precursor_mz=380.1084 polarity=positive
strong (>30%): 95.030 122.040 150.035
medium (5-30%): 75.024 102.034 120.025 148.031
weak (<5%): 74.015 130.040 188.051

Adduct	[M+H]+
Formula	C17H18FN3O4S
Fragments	150.035 C8H5FNO+, 122.040 C7H5FN+, 120.025 C7H3FN+, 102.034 C7H4N+
Rdbe	10
Smiles	CCN(CC)S(=O)(=O)c1ccc(=O)n(Cc2nc3cc(F)ccc3o2)c1
Instrument	Bruker timsTOF Pro 2
Collision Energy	60 eV
Ccs	190.3
